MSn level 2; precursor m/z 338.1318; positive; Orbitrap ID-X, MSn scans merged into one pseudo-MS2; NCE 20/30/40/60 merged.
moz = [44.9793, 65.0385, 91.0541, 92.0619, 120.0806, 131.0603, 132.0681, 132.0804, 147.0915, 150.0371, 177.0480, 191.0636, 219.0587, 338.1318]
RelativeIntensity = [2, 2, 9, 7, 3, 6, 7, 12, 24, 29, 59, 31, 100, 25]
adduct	[M+H]+
candidate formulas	C10H23Cl2F2N5O (-0.7 ppm), C19H19N3OS (-1.1 ppm), C8H19ClF3N7O2 (+1.3 ppm); 28 CHNOPSFCl formulas within 5 ppm
formula	C19H19N3OS
groups	amide, thioether, benzene ring, imidazole
smiles	Cc1cc2nc(SCC(=O)N3CCc4ccccc43)[nH]c2cc1C
